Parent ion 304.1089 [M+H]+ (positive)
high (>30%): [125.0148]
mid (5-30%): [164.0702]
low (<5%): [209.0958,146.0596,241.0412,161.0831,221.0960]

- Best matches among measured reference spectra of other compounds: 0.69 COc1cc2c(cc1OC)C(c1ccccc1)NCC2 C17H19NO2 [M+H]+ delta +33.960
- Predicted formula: C17H18ClNO2
- Exercise: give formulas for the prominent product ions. 241.0412 C15H10ClO+, 209.0958 C15H13O+, 164.0702 C9H10NO2+, 146.0596 C9H8NO+, 125.0148 C7H6Cl+
- Groups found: methoxy; secondary amine; benzene ring; aryl chloride
- SMILES: COc1cc2c(cc1OC)C(c1ccc(Cl)cc1)NCC2
- Instrument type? Orbitrap ID-X
- Collision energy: NCE 60%
